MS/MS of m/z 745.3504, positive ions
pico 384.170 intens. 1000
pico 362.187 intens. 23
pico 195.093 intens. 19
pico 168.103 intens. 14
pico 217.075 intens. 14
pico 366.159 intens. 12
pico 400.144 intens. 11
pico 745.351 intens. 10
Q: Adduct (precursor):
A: [2M+Na]+
Q: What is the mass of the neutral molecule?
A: 361.1802
Q: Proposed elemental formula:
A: C19H24FN3O3
Q: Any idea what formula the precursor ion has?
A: C38H48F2N6NaO6+
Q: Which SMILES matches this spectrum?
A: C1CCCC1C(=O)NC(C)C(=O)Nc1ccc(F)c(N2CCCC2=O)c1
Q: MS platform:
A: Bruker timsTOF Pro 2
Q: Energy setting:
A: stepped 20/40/60 eV
Q: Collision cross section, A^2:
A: 265.5
